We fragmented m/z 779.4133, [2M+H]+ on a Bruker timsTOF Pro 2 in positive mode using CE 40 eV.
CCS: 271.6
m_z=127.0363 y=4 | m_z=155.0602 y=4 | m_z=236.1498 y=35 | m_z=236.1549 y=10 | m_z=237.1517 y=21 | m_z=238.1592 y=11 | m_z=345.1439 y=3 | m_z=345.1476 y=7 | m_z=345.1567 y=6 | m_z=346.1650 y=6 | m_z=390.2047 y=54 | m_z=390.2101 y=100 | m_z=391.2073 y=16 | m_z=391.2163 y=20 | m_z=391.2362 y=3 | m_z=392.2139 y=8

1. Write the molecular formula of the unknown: C20H25F2N5O
2. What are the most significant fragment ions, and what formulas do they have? 390.2101 C20H26F2N5O+, 236.1498 C11H18N5O+
3. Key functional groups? amide; tertiary amine; benzene ring; piperazine; aryl fluoride
4. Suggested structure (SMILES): c1(N2CCN(C(CC)c3ccc(F)cc3F)CC2)ccc(C(=O)N(C)C)nn1
